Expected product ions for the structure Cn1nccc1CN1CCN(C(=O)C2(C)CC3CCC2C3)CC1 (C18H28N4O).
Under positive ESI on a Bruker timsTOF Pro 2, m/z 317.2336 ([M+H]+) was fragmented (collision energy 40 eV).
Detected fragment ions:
109.102 100 = C8H13+;
67.055 13 = C5H7+;
95.061 10 = C5H7N2+;
81.070 2 = C6H9+
CCS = 184.1
